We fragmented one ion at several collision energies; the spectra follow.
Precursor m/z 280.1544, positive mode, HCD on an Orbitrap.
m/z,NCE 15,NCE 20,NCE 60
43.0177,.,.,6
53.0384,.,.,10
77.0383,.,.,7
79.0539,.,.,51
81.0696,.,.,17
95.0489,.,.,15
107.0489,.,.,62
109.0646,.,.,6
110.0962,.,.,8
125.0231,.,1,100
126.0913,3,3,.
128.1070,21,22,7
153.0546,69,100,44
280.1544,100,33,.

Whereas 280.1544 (C15H22NO4+) is the most intense fragment under gentle conditions, 125.0231 (C6H5O3+) prevails under harsh ones.
{"adduct": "[M+H]+", "fragments": "153.0546 C8H9O3+, 128.1070 C7H14NO+, 125.0231 C6H5O3+, 107.0489 C7H7O+, 95.0489 C6H7O+, 81.0696 C6H9+, 79.0539 C6H7+", "formula": "C15H21NO4", "smiles": "CCc1oc(C(=O)O)cc1CN1CCCC2OCCC21", "name": "rac-4-{[(3aR,7aR)-octahydrofuro[3,2-b]pyridin-4-yl]methyl}-5-ethylfuran-2-carboxylic acid"}
